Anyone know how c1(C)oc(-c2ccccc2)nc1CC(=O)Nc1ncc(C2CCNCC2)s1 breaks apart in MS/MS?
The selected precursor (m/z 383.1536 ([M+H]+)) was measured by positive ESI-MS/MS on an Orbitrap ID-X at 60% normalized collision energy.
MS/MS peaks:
69.0334 : 20%
96.0807 : 28%
104.0494 : 28%
105.0334 : 100%
108.0807 : 33%
172.0759 : 43% = C11H10NO+
184.0906 : 35% = C8H14N3S+
200.0708 : 76% = C12H10NO2+
